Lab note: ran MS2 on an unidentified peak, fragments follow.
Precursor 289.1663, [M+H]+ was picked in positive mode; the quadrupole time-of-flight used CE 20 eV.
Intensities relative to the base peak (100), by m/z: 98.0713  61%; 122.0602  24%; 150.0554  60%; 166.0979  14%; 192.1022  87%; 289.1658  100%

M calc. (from [M+H]+): 289.1663 - 1.0073 = 288.1590 Da
Of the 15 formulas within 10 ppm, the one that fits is C15H20N4O2 (+1.4 ppm, RDBE 8).
The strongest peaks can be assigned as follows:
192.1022 C11H14NO2+, loss of C4H7N3
166.0979 C8H12N3O+, loss of C7H9NO
150.0554 C8H8NO2+, loss of C7H13N3
122.0602 C7H8NO+, loss of C8H13N3O
98.0713 C4H8N3+, loss of C11H13NO2
Matched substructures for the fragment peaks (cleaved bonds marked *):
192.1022 *C(C)CC(=O)Nc1ccc(OC)cc1
166.0979 *C(=O)CC(C)n1nc(C)nc1C
150.0554 *C(=O)Nc1ccc(OC)cc1
122.0602 *Nc1ccc(OC)cc1
What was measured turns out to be COc1ccc(NC(=O)CC(C)n2nc(C)nc2C)cc1, i.e. C15H20N4O2.
